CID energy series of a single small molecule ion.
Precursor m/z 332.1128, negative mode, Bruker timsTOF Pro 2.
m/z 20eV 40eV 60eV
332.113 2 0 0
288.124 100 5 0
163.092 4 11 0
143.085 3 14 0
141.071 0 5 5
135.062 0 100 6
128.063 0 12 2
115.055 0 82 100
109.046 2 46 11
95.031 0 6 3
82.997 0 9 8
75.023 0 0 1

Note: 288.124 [C17H19FNS-] is the top peak at low CE, replaced by 115.055 [C9H7-] once the energy is high.
1. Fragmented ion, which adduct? [M-H]-
2. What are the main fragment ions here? 288.124 C17H19FNS-, 163.092 C11H12F-, 143.085 C11H11-, 135.062 C9H8F-, 128.063 C10H8-, 115.055 C9H7-, 109.046 C7H6F-
3. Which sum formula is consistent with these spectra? C18H20FNO2S
4. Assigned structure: O=C(O)c1sccc1CN1CCC(Cc2ccccc2F)CC1
